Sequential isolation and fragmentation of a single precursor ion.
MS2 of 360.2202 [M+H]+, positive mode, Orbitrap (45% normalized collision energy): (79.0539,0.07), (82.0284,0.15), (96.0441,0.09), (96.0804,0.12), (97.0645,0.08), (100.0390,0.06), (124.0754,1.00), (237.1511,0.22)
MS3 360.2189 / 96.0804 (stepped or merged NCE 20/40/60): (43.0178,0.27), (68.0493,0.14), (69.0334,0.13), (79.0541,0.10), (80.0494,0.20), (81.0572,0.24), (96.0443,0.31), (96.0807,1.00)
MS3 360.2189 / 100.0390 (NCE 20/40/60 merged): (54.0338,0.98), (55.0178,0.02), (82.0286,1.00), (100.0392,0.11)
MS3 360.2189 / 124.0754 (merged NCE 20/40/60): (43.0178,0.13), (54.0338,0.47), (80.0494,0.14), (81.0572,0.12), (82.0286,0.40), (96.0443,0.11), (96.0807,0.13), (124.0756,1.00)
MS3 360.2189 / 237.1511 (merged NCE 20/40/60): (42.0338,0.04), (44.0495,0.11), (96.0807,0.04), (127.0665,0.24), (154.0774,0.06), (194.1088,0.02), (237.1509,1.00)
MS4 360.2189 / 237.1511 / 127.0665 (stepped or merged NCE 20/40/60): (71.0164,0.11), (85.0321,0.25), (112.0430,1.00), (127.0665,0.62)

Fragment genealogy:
C19H27FN5O+, minus C13H17FN4O gives C6H10N+
C19H27FN5O+, minus C12H17FN4 gives C7H10NO+
C19H27FN5O+, minus C7H9NO gives C12H18FN4+, minus C6H10N2 gives C6H8FN2+
FORMULA	C19H26FN5O
SMILES	CCc1ncnc(N2CC3CN(Cc4ncoc4C(C)C)CC3C2)c1F
